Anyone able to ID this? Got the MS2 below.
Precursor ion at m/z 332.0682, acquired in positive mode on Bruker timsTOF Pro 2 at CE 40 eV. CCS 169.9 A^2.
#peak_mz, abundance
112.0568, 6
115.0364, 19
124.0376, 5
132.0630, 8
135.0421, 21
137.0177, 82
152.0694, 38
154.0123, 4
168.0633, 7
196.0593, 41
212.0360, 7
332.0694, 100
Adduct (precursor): [M+H]+
Elemental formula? C13H12F3N3O2S
Best-matching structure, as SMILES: O=C(c1nc2cnccc2s1)N1CCCC(O)(C(F)(F)F)C1
